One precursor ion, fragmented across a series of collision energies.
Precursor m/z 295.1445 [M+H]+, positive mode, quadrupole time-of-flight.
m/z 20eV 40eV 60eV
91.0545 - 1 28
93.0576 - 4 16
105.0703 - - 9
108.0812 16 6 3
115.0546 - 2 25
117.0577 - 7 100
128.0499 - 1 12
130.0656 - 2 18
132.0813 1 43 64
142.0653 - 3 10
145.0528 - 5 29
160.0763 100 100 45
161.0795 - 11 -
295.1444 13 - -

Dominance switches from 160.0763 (C10H10NO+) to 117.0577 (C8H7N+) across the collision energy range.
formula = C18H18N2O2
smiles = O=C1CC(C(=O)N(C)c2ccccc2)c2ccccc2N1C
